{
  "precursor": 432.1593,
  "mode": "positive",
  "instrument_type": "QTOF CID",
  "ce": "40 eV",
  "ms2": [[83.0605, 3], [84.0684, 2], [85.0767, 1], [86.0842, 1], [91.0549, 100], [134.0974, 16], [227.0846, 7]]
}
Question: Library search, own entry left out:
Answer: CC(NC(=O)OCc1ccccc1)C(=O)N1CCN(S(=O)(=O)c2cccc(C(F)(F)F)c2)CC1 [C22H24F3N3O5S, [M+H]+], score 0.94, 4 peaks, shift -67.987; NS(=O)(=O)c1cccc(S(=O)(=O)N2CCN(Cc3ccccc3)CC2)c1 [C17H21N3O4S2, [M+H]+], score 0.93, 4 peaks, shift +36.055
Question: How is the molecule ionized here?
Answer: [M+H]+
Question: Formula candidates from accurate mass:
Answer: C21H25N3O5S (+1.2 ppm), C24H24F3NOS (-2.4 ppm), C21H32Cl2NO2P (-6.4 ppm), C18H26F5NO3S (-7.7 ppm); 180 CHNOPSFCl formulas within 10 ppm
Question: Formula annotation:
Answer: C21H25N3O5S
Question: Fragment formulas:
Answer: 227.0846 C10H15N2O2S+; 134.0974 C9H12N+; 91.0549 C7H7+
Question: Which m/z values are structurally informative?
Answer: 91.0549 = benzyl/tropylium
Question: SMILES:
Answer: CC(NC(=O)OCc1ccccc1)C(=O)N1CCN(S(=O)(=O)c2ccccc2)CC1
